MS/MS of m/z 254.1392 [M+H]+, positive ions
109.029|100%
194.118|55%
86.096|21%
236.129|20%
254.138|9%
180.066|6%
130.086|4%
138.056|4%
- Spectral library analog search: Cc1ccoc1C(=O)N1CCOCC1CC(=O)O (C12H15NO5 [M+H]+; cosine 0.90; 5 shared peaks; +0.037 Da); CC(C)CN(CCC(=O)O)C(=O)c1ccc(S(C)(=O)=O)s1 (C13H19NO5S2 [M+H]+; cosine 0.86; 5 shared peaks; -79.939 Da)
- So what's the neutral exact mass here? 253.1314
- Formula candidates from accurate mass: C13H19NO4 (+2.0 ppm), C10H20FNO5 (-2.5 ppm), C7H20N5O3P (+6.1 ppm), C11H16FN5O (-7.8 ppm); 9 CHNOPSFCl formulas within 10 ppm
- What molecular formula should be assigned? C13H19NO4
- Assign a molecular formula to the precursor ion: C13H20NO4+
- Fragment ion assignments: 236.129 C13H18NO3+; 194.118 C11H16NO2+; 180.066 C9H10NO3+; 109.029 C6H5O2+; 86.096 C5H12N+
- Total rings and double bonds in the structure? 5
- Record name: 3-[1-(3-methylfuran-2-yl)-N-(2-methylpropyl)formamido]propanoic acid
- Translate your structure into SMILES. Cc1ccoc1C(=O)N(CCC(=O)O)CC(C)C
- MS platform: Bruker timsTOF Pro 2
- Collision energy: 20 eV
- CCS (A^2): 153.0
